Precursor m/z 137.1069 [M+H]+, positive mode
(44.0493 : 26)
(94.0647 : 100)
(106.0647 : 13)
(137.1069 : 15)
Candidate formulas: C8H12N2 (-3.1 ppm)
What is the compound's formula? C8H12N2
Class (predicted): Organonitrogen compounds / Amines
Moieties: secondary amine, pyridine
Give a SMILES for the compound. c1ccc(CCNC)nc1
What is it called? betahistine
Instrument: Orbitrap ID-X
Collision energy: NCE 20
